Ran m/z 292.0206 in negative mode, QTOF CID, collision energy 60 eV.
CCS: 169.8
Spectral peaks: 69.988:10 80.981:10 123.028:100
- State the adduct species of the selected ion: [M-H]-
- Formula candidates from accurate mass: C7H11F4N3OS2 (-0.3 ppm), C14H12ClNO2S (+0.5 ppm), C9H6F3N3O5 (+6.6 ppm); 58 CHNOPSFCl formulas within 10 ppm
- Identify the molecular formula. C14H12ClNO2S
- Formula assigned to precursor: C14H11ClNO2S-
- Determine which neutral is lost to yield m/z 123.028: C7H4ClNO2
- Structure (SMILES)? O=C(Nc1ccc(O)c(Cl)c1)c1cc2c(s1)CCC2
